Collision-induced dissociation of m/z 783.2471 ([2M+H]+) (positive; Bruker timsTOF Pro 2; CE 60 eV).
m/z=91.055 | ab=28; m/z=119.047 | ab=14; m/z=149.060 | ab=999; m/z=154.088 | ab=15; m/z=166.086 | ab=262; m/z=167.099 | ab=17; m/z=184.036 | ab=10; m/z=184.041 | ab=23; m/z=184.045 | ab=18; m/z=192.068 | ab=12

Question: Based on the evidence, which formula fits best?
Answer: C18H21N3O5S
Question: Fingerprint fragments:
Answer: 91.055 = benzyl/tropylium
Question: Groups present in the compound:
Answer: sulfonamide; urea; benzene ring
Question: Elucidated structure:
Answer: CC(NC(=O)NCCc1ccc2c(c1)OCO2)c1cccc(S(N)(=O)=O)c1
Question: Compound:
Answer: 3-[2-(1,3-dioxaindan-5-yl)ethyl]-1-[1-(3-sulfamoylphenyl)ethyl]urea
